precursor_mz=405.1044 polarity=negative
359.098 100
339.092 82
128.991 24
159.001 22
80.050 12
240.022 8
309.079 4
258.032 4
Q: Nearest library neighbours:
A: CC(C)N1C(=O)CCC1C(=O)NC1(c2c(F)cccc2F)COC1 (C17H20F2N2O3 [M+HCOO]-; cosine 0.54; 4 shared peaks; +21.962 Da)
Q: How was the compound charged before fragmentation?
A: [M+HCOO]-
Q: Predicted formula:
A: C16H19ClF2N2O3
Q: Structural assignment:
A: O=C(NC1CCOC1c1ccc(Cl)c(F)c1)N1CCC(F)(CO)C1
Q: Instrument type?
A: Bruker timsTOF Pro 2
Q: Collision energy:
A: 20/40/60 eV combined
Q: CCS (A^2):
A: 190.0
